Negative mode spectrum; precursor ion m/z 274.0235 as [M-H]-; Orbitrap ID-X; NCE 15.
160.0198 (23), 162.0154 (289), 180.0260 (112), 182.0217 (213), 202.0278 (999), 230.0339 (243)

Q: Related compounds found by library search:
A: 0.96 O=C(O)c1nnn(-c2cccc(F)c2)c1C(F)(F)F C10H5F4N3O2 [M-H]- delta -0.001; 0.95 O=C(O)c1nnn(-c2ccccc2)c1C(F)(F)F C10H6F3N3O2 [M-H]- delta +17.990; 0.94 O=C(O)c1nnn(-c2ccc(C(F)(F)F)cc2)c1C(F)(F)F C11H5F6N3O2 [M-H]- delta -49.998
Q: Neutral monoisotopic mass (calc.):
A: 275.0318
Q: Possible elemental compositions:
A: C9H16Cl2FNOS (-2.2 ppm), C10H5F4N3O2 (-3.7 ppm), C10H11ClFN3OS (+4.5 ppm), C9H6N7O2P (-4.7 ppm); 19 CHNOPSFCl formulas within 5 ppm
Q: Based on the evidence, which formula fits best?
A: C10H5F4N3O2
Q: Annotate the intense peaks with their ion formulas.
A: 230.0339 C9H4F4N3-
Q: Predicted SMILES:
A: O=C(O)c1nnn(-c2ccc(F)cc2)c1C(F)(F)F
